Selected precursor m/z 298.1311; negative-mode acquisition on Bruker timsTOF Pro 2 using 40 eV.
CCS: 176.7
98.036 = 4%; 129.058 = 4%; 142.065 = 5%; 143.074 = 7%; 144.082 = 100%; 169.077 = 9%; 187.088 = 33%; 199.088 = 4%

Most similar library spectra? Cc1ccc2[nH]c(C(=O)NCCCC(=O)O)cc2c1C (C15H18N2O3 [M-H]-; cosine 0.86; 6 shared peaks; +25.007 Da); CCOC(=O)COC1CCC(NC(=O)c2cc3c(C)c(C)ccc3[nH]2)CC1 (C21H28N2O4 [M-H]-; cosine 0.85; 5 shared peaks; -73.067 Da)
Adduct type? [M-H]-
Give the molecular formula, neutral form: C15H17N5O2
Fragment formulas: 199.088 C12H11N2O-; 187.088 C11H11N2O-; 169.077 C11H9N2-; 144.082 C10H10N-; 143.074 C10H9N-; 142.065 C10H8N-; 129.058 C9H7N-; 98.036 C3H4N3O-
Identify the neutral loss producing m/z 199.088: C3H5N3O
Structure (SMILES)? Cc1ccc2[nH]c(C(=O)NCc3n[nH]c(=O)n3C)cc2c1C
